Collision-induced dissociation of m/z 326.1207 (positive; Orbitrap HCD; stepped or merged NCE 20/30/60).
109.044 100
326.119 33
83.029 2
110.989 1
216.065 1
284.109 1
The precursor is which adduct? [M+H]+. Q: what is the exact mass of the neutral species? 325.1136. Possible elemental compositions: C19H19NO2S (-0.7 ppm), C11H21ClFN5OS (-1.6 ppm), C13H25Cl2N3S (-3.7 ppm), C12H22ClFN3O2P (+3.7 ppm), C10H19F4NO6 (-4.4 ppm); 24 CHNOPSFCl formulas within 5 ppm. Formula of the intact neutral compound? C19H19NO2S. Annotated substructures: sulfonamide; benzene ring; pyrrolidine. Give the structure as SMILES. O=S(=O)(c1cccc(-c2ccccc2)c1)N1C2C=CCC1CC2.
